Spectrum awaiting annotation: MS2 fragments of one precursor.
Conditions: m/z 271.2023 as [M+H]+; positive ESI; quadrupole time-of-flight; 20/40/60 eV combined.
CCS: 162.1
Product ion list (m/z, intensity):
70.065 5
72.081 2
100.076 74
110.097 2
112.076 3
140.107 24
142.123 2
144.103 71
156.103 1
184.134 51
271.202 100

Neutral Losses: C4H9NO (morpholine) to 184.134
Formula: C14H26N2O3
Groups: alcohol, tertiary amine, morpholine
Smiles: OC(CN1CCOCC1)CN1CCOC2(CCC2)C1
